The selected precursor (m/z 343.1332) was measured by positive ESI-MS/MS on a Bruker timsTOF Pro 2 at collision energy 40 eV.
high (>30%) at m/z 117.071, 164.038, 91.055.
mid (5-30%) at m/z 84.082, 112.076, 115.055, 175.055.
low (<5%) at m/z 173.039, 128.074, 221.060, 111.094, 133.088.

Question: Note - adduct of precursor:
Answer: [M+H]+
Question: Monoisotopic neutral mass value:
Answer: 342.1249
Question: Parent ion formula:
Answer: C15H23N2O5S+
Question: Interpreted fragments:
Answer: 164.038 C5H10NO3S+, 133.088 C9H11N+, 117.071 C9H9+, 115.055 C9H7+, 112.076 C6H10NO+, 91.055 C7H7+, 84.082 C5H10N+
Question: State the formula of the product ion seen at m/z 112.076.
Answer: C6H10NO+
Question: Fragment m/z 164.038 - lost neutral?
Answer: C10H13NO2
Question: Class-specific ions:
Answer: 91.055 = benzyl/tropylium, 84.082 = tetrahydropyridinium (piperidine type)
Question: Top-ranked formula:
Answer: C15H22N2O5S
Question: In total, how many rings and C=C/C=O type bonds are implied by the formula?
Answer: 6
Question: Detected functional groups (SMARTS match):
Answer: carboxylic acid; alcohol; sulfonamide; benzene ring; piperidine
Question: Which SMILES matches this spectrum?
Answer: O=C(O)C1CCCN(S(=O)(=O)NCC(O)Cc2ccccc2)C1
Question: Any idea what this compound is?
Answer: 1-[(2-hydroxy-3-phenylpropyl)sulfamoyl]piperidine-3-carboxylic acid
